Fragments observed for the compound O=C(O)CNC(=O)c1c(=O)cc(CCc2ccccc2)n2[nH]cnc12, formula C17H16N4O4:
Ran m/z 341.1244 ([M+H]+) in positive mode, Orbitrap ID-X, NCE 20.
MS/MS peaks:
341.1239	94	C17H17N4O4+
295.1189	55	C16H15N4O2+
284.1026	100
266.0923	2	C15H12N3O2+
76.0391	4	C2H6NO2+
